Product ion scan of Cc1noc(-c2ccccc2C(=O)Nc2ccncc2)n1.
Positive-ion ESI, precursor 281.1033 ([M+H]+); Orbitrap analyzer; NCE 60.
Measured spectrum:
187.050 92 C10H7N2O2+
131.060 95 C8H7N2+
130.040 325
130.029 999 C8H4NO+
120.044 215 C7H6NO+
96.044 74
90.034 154 C6H4N+
81.033 50
